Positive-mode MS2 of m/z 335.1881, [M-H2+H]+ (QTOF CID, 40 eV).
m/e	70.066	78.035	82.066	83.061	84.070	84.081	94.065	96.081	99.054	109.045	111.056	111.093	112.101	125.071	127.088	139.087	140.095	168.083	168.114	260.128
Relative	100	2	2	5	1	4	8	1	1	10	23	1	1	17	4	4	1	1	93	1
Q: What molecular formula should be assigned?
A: C20H24N4O
Q: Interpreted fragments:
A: 168.114 C8H14N3O+, 94.065 C6H8N+, 70.066 C4H8N+
Q: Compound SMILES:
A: C(=O)(NCC(C)Cn1ccnc1C)c1cc2cc(C)ccc2nc1C
